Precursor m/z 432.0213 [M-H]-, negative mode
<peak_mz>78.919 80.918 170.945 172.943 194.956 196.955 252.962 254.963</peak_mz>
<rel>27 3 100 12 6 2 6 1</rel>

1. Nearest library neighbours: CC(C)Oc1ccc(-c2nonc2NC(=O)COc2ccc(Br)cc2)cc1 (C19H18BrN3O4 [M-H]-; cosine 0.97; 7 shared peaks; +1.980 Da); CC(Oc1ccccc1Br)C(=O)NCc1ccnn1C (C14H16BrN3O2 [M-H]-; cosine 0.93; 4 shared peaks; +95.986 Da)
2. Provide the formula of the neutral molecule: C18H16BrN3O5
3. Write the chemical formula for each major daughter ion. 170.945 C6H4BrO-; 78.919 Br-
4. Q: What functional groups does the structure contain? amide, methoxy, benzene ring, aryl bromide
5. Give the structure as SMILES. COc1ccc(-c2nonc2NC(=O)COc2ccc(Br)cc2)cc1OC
6. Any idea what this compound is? 2-(4-bromophenoxy)-N-[4-(3,4-dimethoxyphenyl)-1,2,5-oxadiazol-3-yl]acetamide
7. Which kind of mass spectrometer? Bruker timsTOF Pro 2
8. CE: 40 eV
9. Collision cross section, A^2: 187.3
